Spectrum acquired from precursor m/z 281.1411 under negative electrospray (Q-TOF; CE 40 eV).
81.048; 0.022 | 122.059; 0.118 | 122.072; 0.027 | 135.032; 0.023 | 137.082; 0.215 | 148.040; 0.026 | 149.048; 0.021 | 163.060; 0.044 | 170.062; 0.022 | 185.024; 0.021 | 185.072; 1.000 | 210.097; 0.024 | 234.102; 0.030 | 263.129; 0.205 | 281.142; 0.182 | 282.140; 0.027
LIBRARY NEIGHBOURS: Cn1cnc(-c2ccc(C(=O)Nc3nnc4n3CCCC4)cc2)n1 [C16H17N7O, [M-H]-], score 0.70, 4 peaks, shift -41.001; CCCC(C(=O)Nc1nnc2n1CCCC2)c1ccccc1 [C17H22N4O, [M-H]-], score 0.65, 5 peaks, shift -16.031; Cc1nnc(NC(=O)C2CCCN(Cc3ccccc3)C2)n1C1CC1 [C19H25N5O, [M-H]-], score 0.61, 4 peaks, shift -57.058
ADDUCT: [M-H]-
NEUTRAL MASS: 282.1481
FORMULA: C16H18N4O
FRAGMENTS: 263.129 C16H15N4-; 137.082 C6H9N4-
NEUTRAL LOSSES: H2O (water) to 263.129
GROUPS: amide; benzene ring
SMILES: Cn1c(NC(=O)c2cccc3c2CCC3)nnc1C1CC1
NAME: N-(5-cyclopropyl-4-methyl-4H-1,2,4-triazol-3-yl)-2,3-dihydro-1H-indene-4-carboxamide
